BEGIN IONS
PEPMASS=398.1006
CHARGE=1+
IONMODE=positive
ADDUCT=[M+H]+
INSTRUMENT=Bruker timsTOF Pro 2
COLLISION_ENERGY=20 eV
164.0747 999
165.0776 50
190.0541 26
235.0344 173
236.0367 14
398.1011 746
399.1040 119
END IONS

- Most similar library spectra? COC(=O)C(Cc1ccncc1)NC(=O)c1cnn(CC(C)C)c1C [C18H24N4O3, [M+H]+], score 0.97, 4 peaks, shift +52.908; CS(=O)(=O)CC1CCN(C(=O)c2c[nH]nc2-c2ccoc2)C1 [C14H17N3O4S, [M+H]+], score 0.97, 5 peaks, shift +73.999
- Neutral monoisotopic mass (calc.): 397.0930
- Which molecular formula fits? C17H20FN3O3S2
- Major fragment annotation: 235.0344 C11H8FN2OS+, 164.0747 C6H14NO2S+
- What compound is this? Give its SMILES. N(C(=O)N1CCCC1CS(C)(=O)=O)c1ncc(Cc2ccc(F)cc2)s1
- Compound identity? (2R)-N-{5-[(4-fluorophenyl)methyl]-1,3-thiazol-2-yl}-2-(methanesulfonylmethyl)pyrrolidine-1-carboxamide
